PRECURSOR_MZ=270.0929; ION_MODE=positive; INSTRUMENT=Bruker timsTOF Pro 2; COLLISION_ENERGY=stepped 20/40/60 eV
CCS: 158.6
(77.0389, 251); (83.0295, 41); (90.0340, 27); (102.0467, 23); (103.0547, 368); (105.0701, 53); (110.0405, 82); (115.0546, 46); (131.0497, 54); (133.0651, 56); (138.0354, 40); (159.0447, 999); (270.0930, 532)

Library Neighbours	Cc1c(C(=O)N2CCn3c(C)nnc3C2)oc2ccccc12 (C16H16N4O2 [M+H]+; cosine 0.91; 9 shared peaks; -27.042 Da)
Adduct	[M+H]+
Formula	C16H12FNO2
Precursor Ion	C16H13FNO2+
Fragments	159.0447 C10H7O2+; 138.0354 C7H5FNO+; 133.0651 C9H9O+; 115.0546 C9H7+; 110.0405 C6H5FN+; 105.0701 C8H9+; 103.0547 C8H7+; 77.0389 C6H5+
Diagnostic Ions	77.0389 = phenyl
Smiles	c1cccc2c(C)c(C(=O)Nc3ccccc3F)oc12
